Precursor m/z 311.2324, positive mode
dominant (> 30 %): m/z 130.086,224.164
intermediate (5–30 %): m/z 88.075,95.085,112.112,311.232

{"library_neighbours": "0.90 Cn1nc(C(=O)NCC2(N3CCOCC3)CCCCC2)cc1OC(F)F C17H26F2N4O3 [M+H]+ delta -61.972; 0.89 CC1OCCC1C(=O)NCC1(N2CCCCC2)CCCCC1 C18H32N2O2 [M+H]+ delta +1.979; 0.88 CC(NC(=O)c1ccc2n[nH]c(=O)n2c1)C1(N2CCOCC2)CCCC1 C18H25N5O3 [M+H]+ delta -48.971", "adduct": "[M+H]+", "formula": "C17H30N2O3", "smiles": "O=C(NCC1(N2CCOCC2)CCCCC1)C1CCCOC1", "instrument": "Orbitrap ID-X", "collision_energy": "NCE 30"}
